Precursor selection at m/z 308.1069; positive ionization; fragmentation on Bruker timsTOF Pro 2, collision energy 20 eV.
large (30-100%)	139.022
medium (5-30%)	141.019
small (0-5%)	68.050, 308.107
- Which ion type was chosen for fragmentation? [M+H]+
- Candidate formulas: C14H17N3O3S (+1.8 ppm), C13H19ClFNO4 (+3.1 ppm), C15H10FN7 (+4.7 ppm); 46 CHNOPSFCl formulas within 10 ppm
- What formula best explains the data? C14H17N3O3S
- Main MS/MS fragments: 139.022 C7H7OS+
- SMILES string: Cc1noc(C2CC(O)CN2C(=O)c2cc(C)sc2C)n1
